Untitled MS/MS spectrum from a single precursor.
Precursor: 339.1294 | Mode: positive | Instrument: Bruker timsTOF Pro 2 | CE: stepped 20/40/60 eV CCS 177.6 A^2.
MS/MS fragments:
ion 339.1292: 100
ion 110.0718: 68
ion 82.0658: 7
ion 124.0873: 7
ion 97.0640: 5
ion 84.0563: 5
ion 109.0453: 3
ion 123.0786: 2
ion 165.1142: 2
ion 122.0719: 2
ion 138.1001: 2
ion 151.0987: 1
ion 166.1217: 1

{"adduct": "[M+H]+", "formula": "C15H19FN4O2S", "smiles": "n1(C)cnnc1C1CCN(S(=O)(=O)c2cc(C)cc(F)c2)CC1"}
